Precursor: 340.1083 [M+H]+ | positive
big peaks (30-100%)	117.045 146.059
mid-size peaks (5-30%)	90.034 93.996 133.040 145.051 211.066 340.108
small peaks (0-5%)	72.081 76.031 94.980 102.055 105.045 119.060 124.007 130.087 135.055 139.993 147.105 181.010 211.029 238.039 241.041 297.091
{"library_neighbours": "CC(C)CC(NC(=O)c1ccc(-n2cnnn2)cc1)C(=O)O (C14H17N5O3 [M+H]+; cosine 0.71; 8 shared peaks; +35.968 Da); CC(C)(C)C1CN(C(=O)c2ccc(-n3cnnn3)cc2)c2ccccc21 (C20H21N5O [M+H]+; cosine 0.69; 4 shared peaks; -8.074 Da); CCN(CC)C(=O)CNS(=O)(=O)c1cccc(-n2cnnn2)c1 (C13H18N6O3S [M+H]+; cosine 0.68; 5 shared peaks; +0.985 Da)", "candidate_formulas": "C13H17N5O4S (+2.6 ppm), C11H19F2N5OS2 (+3.3 ppm), C11H19F5NO3P (-3.7 ppm), C14H10FN9O (+5.3 ppm), C7H17ClF3N7O3 (-6.9 ppm); 75 CHNOPSFCl formulas within 10 ppm", "formula": "C13H17N5O4S", "fragments": "145.051 C7H5N4+; 124.007 C2H6NO3S+", "smiles": "CCCN(CC(=O)OC)S(=O)(=O)c1ccc(-n2cnnn2)cc1", "instrument": "Bruker timsTOF Pro 2", "collision_energy": "40 eV", "ccs": "187.1"}
